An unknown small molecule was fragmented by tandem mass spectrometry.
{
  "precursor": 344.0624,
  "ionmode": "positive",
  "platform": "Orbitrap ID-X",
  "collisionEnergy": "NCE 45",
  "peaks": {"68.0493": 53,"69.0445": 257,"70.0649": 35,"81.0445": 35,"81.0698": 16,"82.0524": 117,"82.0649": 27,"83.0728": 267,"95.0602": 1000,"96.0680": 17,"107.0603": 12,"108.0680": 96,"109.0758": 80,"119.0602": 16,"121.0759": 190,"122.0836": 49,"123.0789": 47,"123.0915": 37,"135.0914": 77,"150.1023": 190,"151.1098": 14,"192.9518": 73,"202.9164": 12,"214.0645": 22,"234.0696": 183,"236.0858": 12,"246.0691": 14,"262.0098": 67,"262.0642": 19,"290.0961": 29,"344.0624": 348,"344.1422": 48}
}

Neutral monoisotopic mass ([M+H]+): 344.0624 - 1.0073 = 343.0551 Da
Q: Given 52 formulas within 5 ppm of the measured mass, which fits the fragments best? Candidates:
C9H16Cl2FN7S +0.7 ppm, 100%
C13H15FN3O3PS -1.3 ppm, 99%
C11H13ClF3N3O4 +1.3 ppm, 99%
C14H15ClFN3O2S -1.8 ppm, 100%
C9H12F3N5O4S -3.2 ppm, 99%
Both C14H15ClFN3O2S and C9H16Cl2FN7S account for the product ions equally. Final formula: C14H15ClFN3O2S (-1.8 ppm, RDBE 8).
Explained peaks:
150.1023 C8H12N3+, loss of C6H4ClFO2S
135.0914 C8H11N2+, loss of C6H5ClFNO2S
121.0759 C7H9N2+, loss of C7H7ClFNO2S
109.0758 C6H9N2+, loss of C8H7ClFNO2S
108.0680 C6H8N2+, loss of C8H8ClFNO2S
95.0602 C5H7N2+, loss of C9H9ClFNO2S
83.0728 C5H9N+, loss of C9H7ClFN2O2S
82.0524 C4H6N2+, loss of C10H10ClFNO2S
69.0445 C3H5N2+, loss of C11H11ClFNO2S
Rough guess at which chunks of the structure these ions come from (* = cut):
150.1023 *N1CCCC(c2ncc[nH]2)C1
135.0914 *CCCC(C*)c1ncc[nH]1
83.0728 *C1CCCN(*)C1
82.0524 *C(*)c1ncc[nH]1
Matched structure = 1-(5-chloro-2-fluorobenzenesulfonyl)-3-(1H-imidazol-2-yl)piperidine, C14H15ClFN3O2S, O=S(=O)(c1cc(Cl)ccc1F)N1CCCC(c2ncc[nH]2)C1
Stereo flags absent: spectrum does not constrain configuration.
